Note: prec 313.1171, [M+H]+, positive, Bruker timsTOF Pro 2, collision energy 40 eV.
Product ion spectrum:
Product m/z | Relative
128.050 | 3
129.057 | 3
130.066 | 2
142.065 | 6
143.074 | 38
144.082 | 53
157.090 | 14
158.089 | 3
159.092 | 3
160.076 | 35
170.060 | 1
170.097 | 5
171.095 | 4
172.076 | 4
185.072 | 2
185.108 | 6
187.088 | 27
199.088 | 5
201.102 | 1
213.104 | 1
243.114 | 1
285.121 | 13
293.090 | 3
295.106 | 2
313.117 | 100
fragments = 285.121 C14H16F3N2O+; 159.092 C10H11N2+; 142.065 C10H8N+
neutral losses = CO (carbon monoxide) to 285.121
formula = C15H15F3N2O2
groups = amide, alcohol, benzene ring, pyridine, trifluoromethyl
smiles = Cc1cc(C(=O)NCCC(O)C(F)(F)F)c2ccccc2n1
